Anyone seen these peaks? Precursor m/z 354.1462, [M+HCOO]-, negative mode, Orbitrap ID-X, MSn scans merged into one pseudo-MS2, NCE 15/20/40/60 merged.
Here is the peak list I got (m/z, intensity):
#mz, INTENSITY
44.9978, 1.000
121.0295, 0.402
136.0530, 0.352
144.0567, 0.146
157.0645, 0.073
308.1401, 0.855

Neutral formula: C18H19N3O2. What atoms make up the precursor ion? C19H20N3O4-. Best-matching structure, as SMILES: COc1ccc(CCNc2cnc3ccccc3n2)cc1OC.
